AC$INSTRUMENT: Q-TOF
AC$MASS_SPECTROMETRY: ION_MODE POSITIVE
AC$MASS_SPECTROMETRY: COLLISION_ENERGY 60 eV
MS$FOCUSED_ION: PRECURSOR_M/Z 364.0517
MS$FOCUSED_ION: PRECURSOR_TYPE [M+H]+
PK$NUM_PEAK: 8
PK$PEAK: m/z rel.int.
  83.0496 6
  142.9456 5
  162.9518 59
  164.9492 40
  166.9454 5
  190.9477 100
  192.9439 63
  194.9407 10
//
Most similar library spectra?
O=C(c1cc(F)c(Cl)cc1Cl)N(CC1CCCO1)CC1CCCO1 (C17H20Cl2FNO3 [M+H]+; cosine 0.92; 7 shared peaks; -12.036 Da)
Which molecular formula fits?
C15H16Cl2FNO4
Assign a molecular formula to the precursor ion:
C15H17Cl2FNO4+
Rings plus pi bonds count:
7
Resolved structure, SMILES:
O=C(O)CCN(C(=O)c1cc(F)c(Cl)cc1Cl)C1CCOCC1
